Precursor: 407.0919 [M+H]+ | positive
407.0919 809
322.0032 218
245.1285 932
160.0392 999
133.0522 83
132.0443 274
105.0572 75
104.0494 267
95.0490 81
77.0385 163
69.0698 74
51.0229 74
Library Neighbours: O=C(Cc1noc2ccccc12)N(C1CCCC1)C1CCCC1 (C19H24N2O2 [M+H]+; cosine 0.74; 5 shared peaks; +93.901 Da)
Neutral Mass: 406.0851
Candidate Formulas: C20H20Cl2N2O3 (-1.2 ppm), C15H20Cl2F4N2O2 (+2.0 ppm), C12H20ClN8O2PS (-2.4 ppm); 115 CHNOPSFCl formulas within 5 ppm
Formula: C20H20Cl2N2O3
Precursor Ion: C20H21Cl2N2O3+
Fragments: 322.0032 C15H10Cl2NO3+; 245.1285 C14H17N2O2+; 160.0392 C9H6NO2+; 132.0443 C8H6NO+; 105.0572 C7H7N+; 104.0494 C7H6N+; 95.0490 C6H7O+; 77.0385 C6H5+
Smiles: O=C(COc1ccc(Cl)cc1Cl)Nc1ccc(C(=O)N2CCCCC2)cc1
Instrument: Orbitrap ID-X, MSn scans merged into one pseudo-MS2
Collision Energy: stepped or merged NCE 20/40/45/60
